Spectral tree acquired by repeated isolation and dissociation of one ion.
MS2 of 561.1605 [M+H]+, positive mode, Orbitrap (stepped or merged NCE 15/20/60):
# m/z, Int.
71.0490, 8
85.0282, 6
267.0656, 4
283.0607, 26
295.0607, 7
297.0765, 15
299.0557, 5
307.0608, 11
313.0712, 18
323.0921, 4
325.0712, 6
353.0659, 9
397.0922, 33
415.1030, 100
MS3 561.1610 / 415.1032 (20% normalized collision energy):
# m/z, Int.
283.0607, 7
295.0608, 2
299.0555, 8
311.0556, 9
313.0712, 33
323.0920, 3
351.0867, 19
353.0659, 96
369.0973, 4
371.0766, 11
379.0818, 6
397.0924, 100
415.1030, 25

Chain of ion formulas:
C27H29O13+, minus C6H10O4 gives C21H19O9+
formula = C27H28O13
smiles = CC1OC(c2c(O)cc3oc(-c4ccc(O)cc4)cc(=O)c3c2O)C(OC2OC(C)C(O)C(O)C2O)C(O)C1=O
name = Apimaysin
reported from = Zea mays
